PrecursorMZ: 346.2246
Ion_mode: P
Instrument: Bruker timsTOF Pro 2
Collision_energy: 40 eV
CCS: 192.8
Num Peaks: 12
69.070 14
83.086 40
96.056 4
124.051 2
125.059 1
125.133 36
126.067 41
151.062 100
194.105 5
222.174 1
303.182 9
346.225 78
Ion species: [M+H]+
Mass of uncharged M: 345.2165
Precursor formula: C18H28N5O2+
Can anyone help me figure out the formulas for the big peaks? 303.182 C16H23N4O2+; 194.105 C8H12N5O+; 151.062 C6H7N4O+; 125.133 C9H17+; 83.086 C6H11+; 69.070 C5H9+
Fragment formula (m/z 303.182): C16H23N4O2+
To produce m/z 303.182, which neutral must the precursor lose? C2H5N
Determine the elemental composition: C18H27N5O2
Sum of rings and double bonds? 8
Which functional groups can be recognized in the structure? amide
Structure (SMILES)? CC(C)C1CCC(C(=O)N(C)Cc2nnc3c(=O)n(C)ccn23)CC1
